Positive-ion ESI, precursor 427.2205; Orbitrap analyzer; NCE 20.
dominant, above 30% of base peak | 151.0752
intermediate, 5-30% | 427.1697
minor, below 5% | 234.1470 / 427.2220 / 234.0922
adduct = [M+H]+
formula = C20H26N8O3
groups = methoxy, urea, benzene ring, piperazine, pyrimidine
smiles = CCn1nnc2c(N3CCN(C(=O)NCc4ccc(OC)c(OC)c4)CC3)ncnc21
